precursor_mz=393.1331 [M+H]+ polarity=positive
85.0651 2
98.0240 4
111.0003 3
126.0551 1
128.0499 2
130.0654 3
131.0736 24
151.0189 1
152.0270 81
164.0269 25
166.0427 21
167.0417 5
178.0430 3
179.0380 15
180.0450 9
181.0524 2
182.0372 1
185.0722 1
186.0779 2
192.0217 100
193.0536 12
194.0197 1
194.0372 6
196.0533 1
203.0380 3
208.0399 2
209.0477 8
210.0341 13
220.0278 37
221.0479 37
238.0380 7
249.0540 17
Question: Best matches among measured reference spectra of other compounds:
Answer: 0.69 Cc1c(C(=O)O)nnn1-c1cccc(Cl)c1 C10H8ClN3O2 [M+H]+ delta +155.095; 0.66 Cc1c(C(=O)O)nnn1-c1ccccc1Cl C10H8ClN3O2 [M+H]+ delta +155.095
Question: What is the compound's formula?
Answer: C18H21ClN4O4
Question: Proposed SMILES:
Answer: Clc1ccccc1-n1nnc(C(=O)N(CCC(=O)O)C2CCOCC2)c1C
Question: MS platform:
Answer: Bruker timsTOF Pro 2
Question: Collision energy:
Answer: 40 eV
Question: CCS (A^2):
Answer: 191.9
